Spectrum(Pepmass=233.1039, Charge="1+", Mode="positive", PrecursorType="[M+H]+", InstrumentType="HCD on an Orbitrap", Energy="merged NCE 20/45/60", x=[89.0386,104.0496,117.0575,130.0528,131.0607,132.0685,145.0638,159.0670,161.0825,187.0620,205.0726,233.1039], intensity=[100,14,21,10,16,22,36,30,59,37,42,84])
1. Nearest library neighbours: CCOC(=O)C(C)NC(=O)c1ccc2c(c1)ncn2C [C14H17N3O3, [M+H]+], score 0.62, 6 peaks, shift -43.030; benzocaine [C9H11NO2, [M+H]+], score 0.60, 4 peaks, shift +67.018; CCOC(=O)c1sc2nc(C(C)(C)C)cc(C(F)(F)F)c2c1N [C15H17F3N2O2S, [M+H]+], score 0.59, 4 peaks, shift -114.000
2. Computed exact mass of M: 232.0960
3. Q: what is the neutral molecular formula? C11H12N4O2
4. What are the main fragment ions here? 205.0726 C9H9N4O2+, 187.0620 C9H7N4O+, 161.0825 C8H9N4+, 159.0670 C8H7N4+, 131.0607 C8H7N2+
5. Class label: Benzodiazines
6. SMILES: CCOC(=O)NNc1nncc2ccccc12
7. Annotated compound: todralazine
